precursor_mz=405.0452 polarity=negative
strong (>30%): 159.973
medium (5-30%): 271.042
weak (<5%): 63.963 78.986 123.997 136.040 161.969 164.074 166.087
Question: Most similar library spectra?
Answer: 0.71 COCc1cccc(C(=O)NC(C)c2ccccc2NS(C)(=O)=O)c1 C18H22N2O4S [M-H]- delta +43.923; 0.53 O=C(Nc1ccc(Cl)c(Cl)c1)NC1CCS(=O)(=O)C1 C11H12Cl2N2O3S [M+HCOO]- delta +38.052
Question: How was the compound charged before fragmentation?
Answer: [M-H]-
Question: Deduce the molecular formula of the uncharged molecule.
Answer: C16H20Cl2N2O4S
Question: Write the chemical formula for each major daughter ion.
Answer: 271.042 C12H13Cl2N2O-, 159.973 C6H4Cl2N-, 123.997 C6H3ClN-
Question: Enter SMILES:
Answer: CC(C(=O)N1CCCCC1C(=O)Nc1ccc(Cl)c(Cl)c1)S(C)(=O)=O
Question: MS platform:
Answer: Bruker timsTOF Pro 2
Question: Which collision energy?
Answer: 60 eV
Question: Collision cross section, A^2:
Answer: 192.5
